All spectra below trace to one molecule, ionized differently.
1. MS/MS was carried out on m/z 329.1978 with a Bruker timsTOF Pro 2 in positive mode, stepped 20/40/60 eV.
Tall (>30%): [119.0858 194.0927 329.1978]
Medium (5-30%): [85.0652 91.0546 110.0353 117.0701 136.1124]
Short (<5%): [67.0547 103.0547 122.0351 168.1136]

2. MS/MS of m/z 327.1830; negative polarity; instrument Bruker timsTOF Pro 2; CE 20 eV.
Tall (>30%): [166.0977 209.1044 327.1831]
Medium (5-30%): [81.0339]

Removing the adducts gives 328.1905 from 329.1978 as [M+H]+; 328.1903 from 327.1830 as [M-H]-.
Q: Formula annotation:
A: C18H24N4O2
Q: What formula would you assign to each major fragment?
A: from the [M-H]- precursor, 209.1044 C9H13N4O2-; 166.0977 C8H12N3O-
Q: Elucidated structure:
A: Cc1cccc(CCNC(=O)Nc2cnn(CC3CCCO3)c2)c1
